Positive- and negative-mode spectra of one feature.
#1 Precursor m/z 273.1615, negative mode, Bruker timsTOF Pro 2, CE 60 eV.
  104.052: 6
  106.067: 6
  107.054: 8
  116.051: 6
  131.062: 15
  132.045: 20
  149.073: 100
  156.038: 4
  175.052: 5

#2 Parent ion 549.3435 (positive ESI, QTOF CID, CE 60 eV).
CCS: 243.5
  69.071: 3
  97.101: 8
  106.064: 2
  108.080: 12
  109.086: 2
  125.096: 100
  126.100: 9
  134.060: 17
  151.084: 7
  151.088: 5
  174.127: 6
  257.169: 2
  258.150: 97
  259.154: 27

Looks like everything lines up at 274.1688 from 273.1615 as [M-H]-; 274.1681 from 549.3435 as [2M+H]+ neutral.
- Neutral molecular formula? C16H22N2O2
- What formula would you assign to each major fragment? from the [M-H]- precursor, 149.073 C8H9N2O-; 132.045 C8H6NO-; 131.062 C8H7N2-; 116.051 C8H6N-; 106.067 C7H8N-
- Putative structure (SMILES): Cc1ccc(C(N)=O)cc1NC(=O)C1C(C)(C)C1(C)C
